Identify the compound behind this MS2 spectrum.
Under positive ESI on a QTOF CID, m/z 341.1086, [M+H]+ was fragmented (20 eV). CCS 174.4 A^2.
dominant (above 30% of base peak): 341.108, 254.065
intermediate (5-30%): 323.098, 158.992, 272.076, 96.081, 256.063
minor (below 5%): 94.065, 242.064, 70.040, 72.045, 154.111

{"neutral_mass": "340.1005", "precursor_ion": "C14H18FN4O3S+", "fragments": "323.098 C14H16FN4O2S+; 272.076 C12H15FNO3S+; 254.065 C12H13FNO2S+; 158.992 C6H4FO2S+; 96.081 C6H10N+; 94.065 C6H8N+; 70.040 C2H4N3+", "neutral_losses": "H2O (water) to 323.098", "formula": "C14H17FN4O3S", "rdbe": "8", "groups": "alcohol, sulfonamide, benzene ring, piperidine, aryl fluoride", "smiles": "n1nccn1CC1(O)CCCN(S(=O)(=O)c2ccc(F)cc2)C1"}
